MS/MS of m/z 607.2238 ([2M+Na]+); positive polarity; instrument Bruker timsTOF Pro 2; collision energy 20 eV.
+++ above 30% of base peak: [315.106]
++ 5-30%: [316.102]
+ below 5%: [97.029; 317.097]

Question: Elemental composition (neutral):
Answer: C13H16N4O4
Question: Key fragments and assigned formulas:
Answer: 315.106 C13H16N4NaO4+; 97.029 C5H5O2+
Question: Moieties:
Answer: amide, morpholine
Question: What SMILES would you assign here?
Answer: Cc1cc(C(=O)N2CCOC(C)C2c2nc(C)no2)on1
